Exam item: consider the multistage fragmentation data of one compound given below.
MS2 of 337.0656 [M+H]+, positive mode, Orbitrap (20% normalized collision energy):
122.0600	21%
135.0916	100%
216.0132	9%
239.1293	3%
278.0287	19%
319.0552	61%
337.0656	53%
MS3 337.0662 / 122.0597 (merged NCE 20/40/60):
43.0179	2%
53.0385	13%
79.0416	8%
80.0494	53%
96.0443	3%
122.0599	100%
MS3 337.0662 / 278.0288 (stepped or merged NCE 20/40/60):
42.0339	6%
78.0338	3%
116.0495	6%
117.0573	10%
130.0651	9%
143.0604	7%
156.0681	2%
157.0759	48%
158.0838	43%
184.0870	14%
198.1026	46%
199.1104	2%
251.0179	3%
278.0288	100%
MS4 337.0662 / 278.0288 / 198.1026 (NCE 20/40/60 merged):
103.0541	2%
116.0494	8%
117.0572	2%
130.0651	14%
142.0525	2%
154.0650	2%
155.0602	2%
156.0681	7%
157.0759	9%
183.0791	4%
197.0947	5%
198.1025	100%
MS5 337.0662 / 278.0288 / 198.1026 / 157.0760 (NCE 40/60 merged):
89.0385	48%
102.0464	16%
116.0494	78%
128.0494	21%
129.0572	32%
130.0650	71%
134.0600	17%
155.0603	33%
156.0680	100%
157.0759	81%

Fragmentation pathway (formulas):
C14H18BrN4O+, minus C7H10BrN3 gives C7H8NO+
- Assigned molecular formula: C14H17BrN4O
- Predicted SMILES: Cc1nc(C)c(Br)c(N(C)CC(O)c2cccnc2)n1
